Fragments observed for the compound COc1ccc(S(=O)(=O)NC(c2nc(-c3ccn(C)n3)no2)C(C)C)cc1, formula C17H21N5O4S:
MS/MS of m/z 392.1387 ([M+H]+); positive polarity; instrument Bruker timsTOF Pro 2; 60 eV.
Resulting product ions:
77.040 ... 999
92.027 ... 619
95.050 ... 81
107.050 ... 717
123.045 ... 435
123.067 ... 374
135.056 ... 109
171.012 ... 120
CCS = 191.7
